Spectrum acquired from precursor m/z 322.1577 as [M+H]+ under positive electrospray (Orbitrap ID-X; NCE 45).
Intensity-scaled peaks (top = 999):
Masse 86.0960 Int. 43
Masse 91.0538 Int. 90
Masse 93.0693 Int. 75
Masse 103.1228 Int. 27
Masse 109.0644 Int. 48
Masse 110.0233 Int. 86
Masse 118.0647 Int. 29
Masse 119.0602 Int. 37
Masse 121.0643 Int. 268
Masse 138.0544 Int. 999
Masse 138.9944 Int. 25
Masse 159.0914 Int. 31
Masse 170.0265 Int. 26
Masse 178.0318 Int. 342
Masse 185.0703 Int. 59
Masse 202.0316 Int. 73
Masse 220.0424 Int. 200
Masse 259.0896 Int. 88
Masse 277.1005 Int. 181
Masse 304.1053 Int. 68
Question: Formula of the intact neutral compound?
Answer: C16H23N3O2S
Question: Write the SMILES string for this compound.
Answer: c12cc(C)ccc1SC(CC(=O)NCCCN(C)C)C(=O)N2
